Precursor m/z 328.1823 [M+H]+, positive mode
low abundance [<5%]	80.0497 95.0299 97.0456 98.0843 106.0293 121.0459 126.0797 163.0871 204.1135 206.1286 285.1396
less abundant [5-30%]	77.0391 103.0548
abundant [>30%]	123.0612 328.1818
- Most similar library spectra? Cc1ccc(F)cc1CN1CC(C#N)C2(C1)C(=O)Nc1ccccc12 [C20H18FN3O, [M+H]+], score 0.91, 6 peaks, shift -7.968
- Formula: C19H22FN3O
- Assign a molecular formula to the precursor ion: C19H23FN3O+
- Assign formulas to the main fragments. 163.0871 C9H11N2O+, 123.0612 C8H8F+, 97.0456 C6H6F+, 80.0497 C5H6N+, 77.0391 C6H5+
- Hallmark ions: 77.0391 = phenyl
- Structure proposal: Cc1ccc(F)cc1CN1CCCN(C(=O)c2ccncc2)CC1
- MS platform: Bruker timsTOF Pro 2
- Which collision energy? 20/40/60 eV combined
- CCS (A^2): 175.9
